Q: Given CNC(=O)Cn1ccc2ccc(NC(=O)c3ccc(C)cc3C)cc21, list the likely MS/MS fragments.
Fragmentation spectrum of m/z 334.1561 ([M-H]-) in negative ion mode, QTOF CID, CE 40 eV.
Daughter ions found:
HIGH: [145.0782 [C9H9N2-] / 157.0410 [C9H5N2O-] / 171.0561 [C10H7N2O-] / 277.1358 [C18H17N2O-]]
MID: [105.0718 [C8H9-] / 130.0538 [C8H6N2-] / 261.1033 [C17H13N2O-] / 263.1165]
LOW: [128.0358 / 275.1171 [C18H15N2O-] / 334.1569 [C20H20N3O2-]]
Ion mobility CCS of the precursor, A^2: 186.8
